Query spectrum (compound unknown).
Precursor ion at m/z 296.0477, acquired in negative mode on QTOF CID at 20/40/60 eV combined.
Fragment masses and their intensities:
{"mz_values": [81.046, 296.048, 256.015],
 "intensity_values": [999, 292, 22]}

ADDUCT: [M-H]-
NEUTRAL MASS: 297.0548
FORMULA: C12H13Cl2N5
SMILES: Cc1cc(Cl)c(NCc2nnnn2C2CC2)cc1Cl
NAME: 2,5-dichloro-N-[(1-cyclopropyl-1H-1,2,3,4-tetrazol-5-yl)methyl]-4-methylaniline
